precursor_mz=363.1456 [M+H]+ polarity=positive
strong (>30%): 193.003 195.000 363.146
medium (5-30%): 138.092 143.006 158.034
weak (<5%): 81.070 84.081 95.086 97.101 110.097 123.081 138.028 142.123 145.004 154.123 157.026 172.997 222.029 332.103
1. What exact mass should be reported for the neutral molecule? 362.1373
2. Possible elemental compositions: C17H22ClF3N2O (+2.9 ppm), C12H22N6O5S (+3.0 ppm), C13H15FN10O2 (+5.5 ppm), C11H25F2N4O3PS (+8.3 ppm); 96 CHNOPSFCl formulas within 10 ppm
3. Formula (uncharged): C17H22ClF3N2O
4. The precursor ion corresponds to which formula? C17H23ClF3N2O+
5. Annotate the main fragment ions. 193.003 C8H5ClF3+; 158.034 C8H5F3+; 143.006 C7H5ClF+; 138.092 C8H12NO+
6. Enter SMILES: CNC(=O)CCC1CCCCN1Cc1ccc(Cl)c(C(F)(F)F)c1
7. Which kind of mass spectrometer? Bruker timsTOF Pro 2
8. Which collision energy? stepped 20/40/60 eV
9. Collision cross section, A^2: 176.9
